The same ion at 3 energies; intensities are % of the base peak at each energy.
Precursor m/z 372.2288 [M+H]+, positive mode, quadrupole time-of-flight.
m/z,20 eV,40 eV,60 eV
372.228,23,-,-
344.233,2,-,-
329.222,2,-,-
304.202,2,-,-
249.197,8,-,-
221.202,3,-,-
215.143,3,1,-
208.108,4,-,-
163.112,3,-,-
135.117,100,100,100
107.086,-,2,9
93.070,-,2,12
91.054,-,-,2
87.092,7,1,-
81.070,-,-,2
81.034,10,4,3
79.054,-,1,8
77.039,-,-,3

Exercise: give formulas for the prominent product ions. 135.117 C10H15+; 93.070 C7H9+. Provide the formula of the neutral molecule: C21H29N3O3. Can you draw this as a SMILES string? O=C(NCc1ccco1)N1CCN(C(=O)C23CC4CC(CC(C4)C2)C3)CC1.
